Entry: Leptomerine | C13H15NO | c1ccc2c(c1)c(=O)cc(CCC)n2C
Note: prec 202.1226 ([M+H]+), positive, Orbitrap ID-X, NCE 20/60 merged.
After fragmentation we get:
130.065 31
131.049 59
132.057 113
144.081 49
158.060 119
160.076 28
172.076 44
173.084 648
202.122 999
